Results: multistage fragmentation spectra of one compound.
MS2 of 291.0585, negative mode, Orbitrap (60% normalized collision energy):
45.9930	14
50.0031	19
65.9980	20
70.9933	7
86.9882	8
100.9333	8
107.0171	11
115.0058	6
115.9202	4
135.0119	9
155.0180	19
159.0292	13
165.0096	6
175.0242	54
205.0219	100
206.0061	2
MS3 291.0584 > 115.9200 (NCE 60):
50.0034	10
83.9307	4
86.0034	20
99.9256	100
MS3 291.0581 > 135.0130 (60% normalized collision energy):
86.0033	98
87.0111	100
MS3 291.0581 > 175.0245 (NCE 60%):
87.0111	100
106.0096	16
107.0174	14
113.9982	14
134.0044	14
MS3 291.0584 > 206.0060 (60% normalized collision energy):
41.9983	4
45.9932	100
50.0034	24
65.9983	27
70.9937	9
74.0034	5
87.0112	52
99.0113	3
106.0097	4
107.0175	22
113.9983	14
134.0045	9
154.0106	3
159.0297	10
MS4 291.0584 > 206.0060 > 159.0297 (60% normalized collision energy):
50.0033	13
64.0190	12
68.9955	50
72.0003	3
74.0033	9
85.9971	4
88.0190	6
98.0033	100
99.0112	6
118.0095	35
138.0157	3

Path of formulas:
C11H10F3N2O4- -(C4H6NO3)-> C7H4F3NO-
- State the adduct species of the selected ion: [M-H]-
- Best-fit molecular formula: C11H11F3N2O4
- What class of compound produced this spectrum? Trifluoromethylbenzenes
- Connectivity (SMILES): C(C)(C)(O)C(=O)Nc1ccc([N+](=O)[O-])c(C(F)(F)F)c1
- Any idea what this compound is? Hydroxyflutamide
